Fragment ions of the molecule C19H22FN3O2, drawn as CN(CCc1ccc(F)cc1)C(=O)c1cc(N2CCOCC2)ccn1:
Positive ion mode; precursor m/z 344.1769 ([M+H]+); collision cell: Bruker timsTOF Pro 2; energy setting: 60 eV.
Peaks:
77.039(24), 78.034(12), 79.055(10), 80.050(17), 91.030(16)
92.050(35), 93.045(14), 94.066(8), 103.055(46), 106.053(6)
106.066(12), 107.061(17), 119.061(22), 123.061(13), 133.076(15)
135.056(7), 135.092(20), 136.076(6), 137.071(22), 163.087(100)
